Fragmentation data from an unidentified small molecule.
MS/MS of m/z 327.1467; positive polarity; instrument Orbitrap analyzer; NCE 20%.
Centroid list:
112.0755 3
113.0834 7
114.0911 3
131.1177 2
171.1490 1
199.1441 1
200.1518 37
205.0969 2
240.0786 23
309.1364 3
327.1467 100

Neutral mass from [M+H]+: 327.1467 - 1.0073 = 326.1394 Da.
Of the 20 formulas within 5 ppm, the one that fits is C16H23ClN2O3 (-0.9 ppm, RDBE 6).
Fragment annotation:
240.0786 C12H15ClNO2+, loss of morpholine (C4H9NO)
200.1518 C10H20N2O2+, loss of C6H4ClO
114.0911 C6H12NO+, loss of C10H12ClNO2
113.0834 C6H11NO+, loss of C10H13ClNO2
112.0755 C6H10NO+, loss of C10H14ClNO2
Identification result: 2-(4-chlorophenoxy)-2-methyl-N-(2-morpholin-4-ylethyl)propanamide (C16H23ClN2O3) with SMILES CC(C)(Oc1ccc(Cl)cc1)C(=O)NCCN1CCOCC1.
